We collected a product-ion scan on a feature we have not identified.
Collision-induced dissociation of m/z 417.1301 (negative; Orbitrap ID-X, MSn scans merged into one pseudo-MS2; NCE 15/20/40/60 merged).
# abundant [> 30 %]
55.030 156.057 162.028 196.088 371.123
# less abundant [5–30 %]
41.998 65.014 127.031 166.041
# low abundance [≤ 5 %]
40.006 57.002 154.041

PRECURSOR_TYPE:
[M+HCOO]-
Fragment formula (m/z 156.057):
C9H6N3-
What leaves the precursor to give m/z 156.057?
C7H11F4N3O3
Diagnostic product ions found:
41.998 = cyanate
Chemical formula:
C15H16F4N6O
Predicted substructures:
pyrimidine; trifluoromethyl; aryl fluoride
Putative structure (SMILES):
Cc1nc(N(C)CC2CN(c3cc(C(F)(F)F)ncn3)C2)[nH]c(=O)c1F
